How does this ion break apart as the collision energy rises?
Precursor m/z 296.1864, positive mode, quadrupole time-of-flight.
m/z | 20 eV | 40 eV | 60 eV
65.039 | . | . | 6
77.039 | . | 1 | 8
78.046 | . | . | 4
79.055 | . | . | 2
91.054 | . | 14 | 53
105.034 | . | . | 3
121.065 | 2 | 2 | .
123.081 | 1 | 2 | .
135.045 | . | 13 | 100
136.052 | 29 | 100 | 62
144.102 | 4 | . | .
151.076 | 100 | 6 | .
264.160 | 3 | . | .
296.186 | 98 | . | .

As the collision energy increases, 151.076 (C9H11O2+) gives way to 135.045 (C8H7O2+) as the dominant ion.
Q: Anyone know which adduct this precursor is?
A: [M+H]+
Q: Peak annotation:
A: 151.076 C9H11O2+; 136.052 C8H8O2+; 135.045 C8H7O2+; 91.054 C7H7+
Q: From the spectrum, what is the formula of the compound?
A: C16H25NO4
Q: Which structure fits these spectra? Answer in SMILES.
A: COCC1CC(OC)CN1Cc1cccc(OC)c1OC
